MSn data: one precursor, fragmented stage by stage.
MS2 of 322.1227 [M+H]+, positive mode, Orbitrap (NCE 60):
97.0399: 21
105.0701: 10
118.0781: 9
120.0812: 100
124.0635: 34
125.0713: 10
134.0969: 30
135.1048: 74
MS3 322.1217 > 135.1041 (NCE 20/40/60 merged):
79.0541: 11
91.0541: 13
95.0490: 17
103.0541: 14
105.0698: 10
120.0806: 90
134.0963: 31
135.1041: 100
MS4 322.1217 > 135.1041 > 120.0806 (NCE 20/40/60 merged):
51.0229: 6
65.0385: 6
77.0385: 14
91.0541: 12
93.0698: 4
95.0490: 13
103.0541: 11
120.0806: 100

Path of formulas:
C15H20N3O3S+ -(C6H7N2O3S)-> C9H13N+ -(CH3)-> C8H10N+
Predicted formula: C15H19N3O3S
SMILES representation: Cc1cccc(N(C)S(=O)(=O)c2cnn3c2OCCC3)c1C
